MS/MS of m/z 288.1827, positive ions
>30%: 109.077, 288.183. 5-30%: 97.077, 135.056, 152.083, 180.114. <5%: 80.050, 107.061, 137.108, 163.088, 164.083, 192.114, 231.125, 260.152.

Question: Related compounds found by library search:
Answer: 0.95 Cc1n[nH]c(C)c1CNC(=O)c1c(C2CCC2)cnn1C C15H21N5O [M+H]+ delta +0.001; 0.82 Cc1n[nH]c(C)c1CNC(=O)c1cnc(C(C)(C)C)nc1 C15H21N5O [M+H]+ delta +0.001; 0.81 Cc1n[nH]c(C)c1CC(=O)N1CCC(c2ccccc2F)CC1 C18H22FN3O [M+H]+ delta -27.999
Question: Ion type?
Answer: [M+H]+
Question: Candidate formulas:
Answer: C15H21N5O (+2.8 ppm), C13H26N3O2P (-2.9 ppm), C9H23F2N5O3 (-5.1 ppm), C12H25N5OS (-8.9 ppm); 10 CHNOPSFCl formulas within 10 ppm
Question: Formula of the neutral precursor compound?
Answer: C15H21N5O
Question: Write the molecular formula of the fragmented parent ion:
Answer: C15H22N5O+
Question: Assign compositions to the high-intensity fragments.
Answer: 180.114 C9H14N3O+; 152.083 C7H10N3O+; 135.056 C7H7N2O+; 109.077 C6H9N2+; 97.077 C5H9N2+
Question: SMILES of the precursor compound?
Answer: Cc1c(CNC(=O)c2c(C3CCC3)cnn2C)cnn1C
Question: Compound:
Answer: 4-cyclobutyl-N-[(1,5-dimethyl-1H-pyrazol-4-yl)methyl]-1-methyl-1H-pyrazole-5-carboxamide
Question: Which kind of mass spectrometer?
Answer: Bruker timsTOF Pro 2
Question: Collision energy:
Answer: stepped 20/40/60 eV
Question: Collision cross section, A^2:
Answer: 177.1
